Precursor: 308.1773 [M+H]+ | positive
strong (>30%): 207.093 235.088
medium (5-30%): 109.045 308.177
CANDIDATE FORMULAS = C18H26ClNO (-0.9 ppm), C16H22FN3O2 (+1.4 ppm), C13H23F2N3O3 (-2.4 ppm), C11H23ClFN7 (+4.1 ppm), C15H27ClFNO2 (-4.6 ppm); 8 CHNOPSFCl formulas within 5 ppm
FORMULA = C16H22FN3O2
DIAGNOSTIC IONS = 109.045 = fluorobenzyl
RDBE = 7
SMILES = CC(C)CNC(=O)CN1CCN(Cc2ccc(F)cc2)C1=O
NAME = 2-{3-[(4-FLUOROPHENYL)METHYL]-2-OXOIMIDAZOLIDIN-1-YL}-N-(2-METHYLPROPYL)ACETAMIDE
INSTRUMENT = Orbitrap ID-X
COLLISION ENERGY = 20% (normalized)
